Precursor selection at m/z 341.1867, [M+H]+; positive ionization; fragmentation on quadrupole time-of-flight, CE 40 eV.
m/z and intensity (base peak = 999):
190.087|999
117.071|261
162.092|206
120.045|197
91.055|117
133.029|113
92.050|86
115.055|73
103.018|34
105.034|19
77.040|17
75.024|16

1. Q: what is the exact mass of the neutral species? 340.1787
2. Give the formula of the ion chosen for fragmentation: C20H25N2O3+
3. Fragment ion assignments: 190.087 C11H12NO2+; 162.092 C10H12NO+; 133.029 C8H5O2+; 120.045 C7H6NO+; 117.071 C9H9+; 115.055 C9H7+; 92.050 C6H6N+; 91.055 C7H7+
4. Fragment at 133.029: C8H5O2+
5. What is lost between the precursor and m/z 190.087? C9H13NO
6. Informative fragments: 91.055 = benzyl/tropylium
7. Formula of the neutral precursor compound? C20H24N2O3
8. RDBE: 10
9. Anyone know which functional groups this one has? amide; alcohol; benzene ring
10. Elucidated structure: CCCNC(=O)c1cccc(C(=O)NCC(O)Cc2ccccc2)c1
